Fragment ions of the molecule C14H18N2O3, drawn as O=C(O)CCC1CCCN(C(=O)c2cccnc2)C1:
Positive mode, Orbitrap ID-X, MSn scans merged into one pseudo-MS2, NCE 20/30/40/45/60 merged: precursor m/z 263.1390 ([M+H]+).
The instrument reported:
50.015 63 C4H2+
51.023 633 C4H3+
53.002 91 C3HO+
53.039 222 C4H5+
56.049 80 C3H6N+
78.034 776 C5H4N+
80.049 217 C5H6N+
81.057 25 C5H7N+
94.065 24 C6H8N+
96.044 73 C5H6NO+
96.081 120 C6H10N+
106.029 673 C6H4NO+
108.044 642 C6H6NO+
156.102 141 C8H14NO2+
245.129 49 C14H17N2O2+
263.139 999 C14H19N2O3+
